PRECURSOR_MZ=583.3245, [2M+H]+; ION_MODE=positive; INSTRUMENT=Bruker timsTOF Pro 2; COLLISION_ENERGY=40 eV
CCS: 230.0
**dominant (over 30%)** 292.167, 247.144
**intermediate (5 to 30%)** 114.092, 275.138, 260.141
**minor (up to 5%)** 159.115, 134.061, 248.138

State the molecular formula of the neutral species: C15H21N3O3. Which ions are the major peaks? 292.167 C15H22N3O3+, 275.138 C15H19N2O3+, 260.141 C14H18N3O2+, 247.144 C14H19N2O2+, 114.092 C6H12NO+. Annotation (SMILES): COCC1(C(N)=O)CCCN1C(=O)Cc1ccc(C)nc1.
